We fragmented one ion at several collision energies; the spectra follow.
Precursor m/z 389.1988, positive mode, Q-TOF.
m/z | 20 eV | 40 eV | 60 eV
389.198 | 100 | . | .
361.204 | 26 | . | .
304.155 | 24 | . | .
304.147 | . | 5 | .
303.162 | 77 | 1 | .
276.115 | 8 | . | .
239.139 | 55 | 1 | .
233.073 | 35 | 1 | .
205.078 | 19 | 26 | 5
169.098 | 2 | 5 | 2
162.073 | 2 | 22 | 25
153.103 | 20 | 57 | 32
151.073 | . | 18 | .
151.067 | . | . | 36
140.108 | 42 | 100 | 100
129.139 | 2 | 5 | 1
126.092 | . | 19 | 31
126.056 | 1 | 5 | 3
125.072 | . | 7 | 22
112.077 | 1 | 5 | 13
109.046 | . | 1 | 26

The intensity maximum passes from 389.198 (C20H26FN4O3+) at low energy to 140.108 (C8H14NO+) at high energy.
adduct	[M+H]+
fragments	361.204 C19H26FN4O2+, 303.162 C16H20FN4O+, 233.073 C12H10FN2O2+, 205.078 C11H10FN2O+, 151.067 C8H8FN2+, 140.108 C8H14NO+, 126.092 C7H12NO+, 112.077 C6H10NO+
formula	C20H25FN4O3
smiles	CCN1CCN(C(=O)CCc2nc(-c3ccc(F)c(C)c3)no2)C(C)(C)C1=O
